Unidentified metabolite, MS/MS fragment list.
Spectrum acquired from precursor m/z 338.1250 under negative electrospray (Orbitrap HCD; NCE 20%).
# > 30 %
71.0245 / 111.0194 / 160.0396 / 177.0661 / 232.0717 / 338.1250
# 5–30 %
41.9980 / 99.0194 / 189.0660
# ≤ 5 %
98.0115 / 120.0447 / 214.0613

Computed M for [M-H]-: 338.1250 + 1.0073 = 339.1323
How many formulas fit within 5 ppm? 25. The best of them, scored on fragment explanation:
C12H18ClN9O 0.0 ppm, 96%
C11H18N9O2P +0.5 ppm, 100%
C14H21ClF3N3O -0.7 ppm, 96%
C17H17N5O3 -2.5 ppm, 100%
Parsimony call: C17H17N5O3 (-2.5 ppm, RDBE 12) beats C11H18N9O2P, which covers the fragments equally but needs more heteroatom kinds.
Consistent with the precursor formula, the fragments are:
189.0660 C10H9N2O2-, loss of C7H7N3O
177.0661 C9H9N2O2-, loss of C8H7N3O
160.0396 C9H6NO2-, loss of C8H10N4O
120.0447 C7H6NO-, loss of C10H10N4O2
111.0194 C4H3N2O2-, loss of C13H13N3O
99.0194 C3H3N2O2-, loss of C14H13N3O
71.0245 C2H3N2O-, loss of C15H13N3O2
41.9980 CNO-, loss of C16H16N4O2; cyanate
Annotation: Cn1cccc1-c1noc(CNC(=O)CNC(=O)c2ccccc2)n1, C17H17N5O3
